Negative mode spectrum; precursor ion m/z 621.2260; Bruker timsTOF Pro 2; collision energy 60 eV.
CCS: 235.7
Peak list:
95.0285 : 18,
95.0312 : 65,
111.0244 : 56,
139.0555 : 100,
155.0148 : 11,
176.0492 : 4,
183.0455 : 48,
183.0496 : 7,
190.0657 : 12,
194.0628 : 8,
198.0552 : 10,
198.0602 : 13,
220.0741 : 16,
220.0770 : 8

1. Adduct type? [2M-H]-
2. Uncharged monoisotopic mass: 311.1169
3. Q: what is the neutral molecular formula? C15H18FNO5
4. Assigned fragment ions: 198.0552 C12H8NO2-, 194.0628 C10H9FNO2-, 95.0285 C6H4F-
5. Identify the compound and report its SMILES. CCOc1c(F)cccc1C(=O)N1CCOC(CC(=O)O)C1
